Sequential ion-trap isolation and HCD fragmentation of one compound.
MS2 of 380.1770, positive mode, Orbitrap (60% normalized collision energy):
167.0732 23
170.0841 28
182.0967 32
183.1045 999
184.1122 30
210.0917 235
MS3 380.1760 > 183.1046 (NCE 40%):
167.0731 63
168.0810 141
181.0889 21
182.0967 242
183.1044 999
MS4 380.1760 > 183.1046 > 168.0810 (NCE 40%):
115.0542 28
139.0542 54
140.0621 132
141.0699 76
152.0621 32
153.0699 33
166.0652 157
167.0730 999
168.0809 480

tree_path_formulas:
C25H22N3O+ -(C12H9N2O)-> C13H13N+ -(CH3)-> C12H10N+
Adduct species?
[M+H]+
Proposed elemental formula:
C25H21N3O
How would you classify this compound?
Organoheterocyclic compounds > Pyridines and derivatives > Phenylpyridines
In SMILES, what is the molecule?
Cc1cc(-c2ccc(CC(=O)Nc3ccc(-c4cccnc4)cc3)cc2)ccn1
Which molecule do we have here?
Wnt-C59
